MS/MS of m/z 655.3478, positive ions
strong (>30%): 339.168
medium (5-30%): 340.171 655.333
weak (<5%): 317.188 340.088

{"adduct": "[2M+Na]+", "formula": "C18H24N2O3", "instrument": "Bruker timsTOF Pro 2", "collision_energy": "20 eV", "ccs": "247.1"}
